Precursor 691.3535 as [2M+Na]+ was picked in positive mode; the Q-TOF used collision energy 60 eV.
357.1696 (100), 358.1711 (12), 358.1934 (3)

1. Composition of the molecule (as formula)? C17H23FN4O2
2. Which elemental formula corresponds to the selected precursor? C34H46F2N8NaO4+
3. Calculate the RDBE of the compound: 8
